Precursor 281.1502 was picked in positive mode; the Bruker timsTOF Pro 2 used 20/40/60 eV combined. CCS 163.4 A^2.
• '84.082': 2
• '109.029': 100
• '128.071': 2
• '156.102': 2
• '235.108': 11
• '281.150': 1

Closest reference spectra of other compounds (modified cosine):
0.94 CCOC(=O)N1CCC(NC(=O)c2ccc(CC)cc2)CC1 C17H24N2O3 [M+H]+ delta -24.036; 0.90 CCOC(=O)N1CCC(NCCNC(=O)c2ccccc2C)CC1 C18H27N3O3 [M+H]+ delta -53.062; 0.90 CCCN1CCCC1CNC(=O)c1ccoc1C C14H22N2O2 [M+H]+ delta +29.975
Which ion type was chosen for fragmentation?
[M+H]+
What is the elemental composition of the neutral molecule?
C14H20N2O4
Main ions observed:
235.108 C12H15N2O3+; 109.029 C6H5O2+
Losses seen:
C2H6O (ethanol) to 235.108
Top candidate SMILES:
c1(C(=O)NC2CCN(C(=O)OCC)CC2)ccoc1C
Any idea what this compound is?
ethyl 4-(2-methylfuran-3-amido)piperidine-1-carboxylate
